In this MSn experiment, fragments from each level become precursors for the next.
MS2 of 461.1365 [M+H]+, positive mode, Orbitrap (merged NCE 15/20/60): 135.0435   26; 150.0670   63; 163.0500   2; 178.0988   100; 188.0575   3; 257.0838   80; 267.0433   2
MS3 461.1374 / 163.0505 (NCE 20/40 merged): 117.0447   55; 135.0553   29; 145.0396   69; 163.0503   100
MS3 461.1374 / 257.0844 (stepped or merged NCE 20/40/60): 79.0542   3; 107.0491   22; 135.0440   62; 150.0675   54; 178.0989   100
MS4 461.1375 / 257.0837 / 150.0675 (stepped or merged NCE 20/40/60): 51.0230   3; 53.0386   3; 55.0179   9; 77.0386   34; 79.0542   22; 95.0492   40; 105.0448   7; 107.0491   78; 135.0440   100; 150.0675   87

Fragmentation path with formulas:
C22H25N2O7S+, minus C14H18O5S gives C8H7N2O2+
C22H25N2O7S+, minus C10H8N2O3 gives C12H17O4S+, minus C3H7O2S gives C9H10O2+
Identify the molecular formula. C22H24N2O7S. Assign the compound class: Isoindolines. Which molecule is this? Apremilast. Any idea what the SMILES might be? C(C)(=O)Nc1cccc2c1C(=O)N(C(CS(C)(=O)=O)c1ccc(OC)c(OCC)c1)C2=O.
